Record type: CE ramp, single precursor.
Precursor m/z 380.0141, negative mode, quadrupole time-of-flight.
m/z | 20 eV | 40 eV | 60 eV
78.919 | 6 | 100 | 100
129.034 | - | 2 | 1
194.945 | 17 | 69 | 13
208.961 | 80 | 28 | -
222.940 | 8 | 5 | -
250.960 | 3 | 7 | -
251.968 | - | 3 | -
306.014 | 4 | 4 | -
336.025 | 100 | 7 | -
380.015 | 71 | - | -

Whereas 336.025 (C15H15BrNO3-) is the most intense fragment under gentle conditions, 78.919 (Br-) prevails under harsh ones.
adduct: [M-H]-
fragments: 336.025 C15H15BrNO3-; 194.945 C8H4BrO-; 78.919 Br-
formula: C16H16BrNO5
smiles: c1(Br)ccc2oc(C(=O)N(CC(=O)O)C3CCOCC3)cc2c1
name: 2-[1-(5-bromo-1-benzofuran-2-yl)-N-(oxan-4-yl)formamido]acetic acid
